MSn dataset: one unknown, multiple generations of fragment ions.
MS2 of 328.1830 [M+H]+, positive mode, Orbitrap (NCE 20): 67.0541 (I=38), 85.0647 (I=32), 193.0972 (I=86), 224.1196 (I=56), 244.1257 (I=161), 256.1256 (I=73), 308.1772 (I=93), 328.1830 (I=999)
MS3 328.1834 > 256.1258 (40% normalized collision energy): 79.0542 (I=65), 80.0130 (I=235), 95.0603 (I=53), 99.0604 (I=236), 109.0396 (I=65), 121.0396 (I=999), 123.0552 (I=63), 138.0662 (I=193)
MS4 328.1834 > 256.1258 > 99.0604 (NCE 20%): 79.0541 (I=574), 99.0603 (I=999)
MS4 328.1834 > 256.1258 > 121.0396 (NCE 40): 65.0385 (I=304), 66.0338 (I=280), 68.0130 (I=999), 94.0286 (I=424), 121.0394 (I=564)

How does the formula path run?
C16H24F2N3O2+ -(C4H8O)-> C12H16F2N3O+ -(C6H8FN3O)-> C6H8F+
C16H24F2N3O2+ -(C4H8O)-> C12H16F2N3O+ -(C6H11F2N)-> C6H5N2O+
Elemental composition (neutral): C16H23F2N3O2. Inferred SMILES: Cc1c(C(=O)NC2CCC(F)(F)CC2)cnn1C1CCOCC1.
